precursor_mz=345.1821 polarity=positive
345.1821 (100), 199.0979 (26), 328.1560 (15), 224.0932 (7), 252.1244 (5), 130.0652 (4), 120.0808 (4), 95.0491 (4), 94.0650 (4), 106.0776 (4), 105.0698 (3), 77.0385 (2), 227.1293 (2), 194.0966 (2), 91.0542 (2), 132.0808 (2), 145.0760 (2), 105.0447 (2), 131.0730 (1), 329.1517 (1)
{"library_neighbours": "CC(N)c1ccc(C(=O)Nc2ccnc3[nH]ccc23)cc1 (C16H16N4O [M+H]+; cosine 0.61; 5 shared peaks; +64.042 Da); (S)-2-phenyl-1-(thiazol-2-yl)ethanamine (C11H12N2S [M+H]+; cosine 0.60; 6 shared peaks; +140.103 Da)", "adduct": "[M+H]+", "neutral_mass": "344.1749", "candidate_formulas": "C20H20N6 (-0.4 ppm), C19H30ClFS (+2.2 ppm), C10H29N6O3PS (-3.3 ppm), C9H23ClF2N10 (-4.5 ppm), C14H30FO6P (-4.6 ppm); 27 CHNOPSFCl formulas within 5 ppm", "formula": "C20H20N6", "precursor_ion": "C20H21N6+", "fragments": "328.1560 C20H18N5+, 252.1244 C14H14N5+, 224.0932 C12H10N5+, 120.0808 C8H10N+, 106.0776 C8H10+, 105.0698 C8H9+, 94.0650 C6H8N+", "smiles": "Cc1ccc(Nc2nc(Nc3ccccc3)c3cnn(C)c3n2)cc1C", "instrument": "Orbitrap ID-X", "collision_energy": "NCE 15/20/60 merged"}
